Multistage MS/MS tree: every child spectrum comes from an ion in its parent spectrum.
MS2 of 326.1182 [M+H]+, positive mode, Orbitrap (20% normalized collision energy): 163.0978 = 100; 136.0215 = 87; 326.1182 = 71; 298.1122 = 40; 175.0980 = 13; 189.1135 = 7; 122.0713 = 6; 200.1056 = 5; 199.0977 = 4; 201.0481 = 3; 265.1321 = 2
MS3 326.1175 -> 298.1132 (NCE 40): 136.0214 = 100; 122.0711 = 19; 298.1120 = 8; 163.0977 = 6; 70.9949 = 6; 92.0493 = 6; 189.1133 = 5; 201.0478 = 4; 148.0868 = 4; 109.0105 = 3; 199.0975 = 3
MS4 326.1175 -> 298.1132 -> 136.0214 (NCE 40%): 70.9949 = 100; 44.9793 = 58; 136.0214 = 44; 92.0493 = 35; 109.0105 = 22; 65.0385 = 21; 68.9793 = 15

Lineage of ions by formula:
C15H16N7S+ -(N2)-> C15H16N5S+
1. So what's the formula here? C15H15N7S
2. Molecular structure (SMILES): Cc1cc(NCc2cn(-c3cccs3)nn2)n2nc(C)cc2n1
